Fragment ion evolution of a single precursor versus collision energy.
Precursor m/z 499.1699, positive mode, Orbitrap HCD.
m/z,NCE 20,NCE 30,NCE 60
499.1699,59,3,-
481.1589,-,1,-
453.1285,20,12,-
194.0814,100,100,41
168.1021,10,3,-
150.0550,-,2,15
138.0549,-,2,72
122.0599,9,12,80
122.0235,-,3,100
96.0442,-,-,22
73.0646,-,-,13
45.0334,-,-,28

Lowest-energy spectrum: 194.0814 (C10H12NO3+) on top. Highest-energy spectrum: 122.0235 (C6H4NO2+) on top.
Give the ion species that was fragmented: [M+H]+. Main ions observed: 453.1285 C22H16F3N6O2+, 194.0814 C10H12NO3+, 150.0550 C8H8NO2+, 138.0549 C7H8NO2+, 122.0599 C7H8NO+, 122.0235 C6H4NO2+, 96.0442 C5H6NO+, 73.0646 C4H9O+. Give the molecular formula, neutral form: C24H21F3N6O3. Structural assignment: CCOCCn1cc(C(=O)Nc2ccc(-n3nc(-c4cccnc4)cc3C(F)(F)F)cn2)ccc1=O.
